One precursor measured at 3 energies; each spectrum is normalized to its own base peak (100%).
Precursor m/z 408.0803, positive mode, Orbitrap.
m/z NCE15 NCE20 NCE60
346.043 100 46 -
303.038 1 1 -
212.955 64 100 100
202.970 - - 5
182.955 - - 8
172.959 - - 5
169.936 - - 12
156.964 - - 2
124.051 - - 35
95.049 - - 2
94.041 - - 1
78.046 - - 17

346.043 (C17H17BrNO2+) is most intense at low collision energy but is overtaken by 212.955 (C8H6BrO2+) at high collision energy.
adduct	[M+H]+
fragments	346.043 C17H17BrNO2+; 212.955 C8H6BrO2+; 169.936 C6H3BrO+; 78.046 C6H6+
formula	C19H22BrNO4
smiles	O=C(NCC(OCCO)c1ccc(C)cc1)c1cc(OC)ccc1Br
